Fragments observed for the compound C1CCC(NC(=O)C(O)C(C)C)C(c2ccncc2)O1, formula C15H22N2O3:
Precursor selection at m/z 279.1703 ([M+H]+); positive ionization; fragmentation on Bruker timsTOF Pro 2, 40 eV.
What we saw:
mz,intensity,formula
134.0606,100,C8H8NO+
162.0917,41,C10H12NO+
106.0655,5,C7H8N+
Ion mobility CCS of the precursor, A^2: 167.8
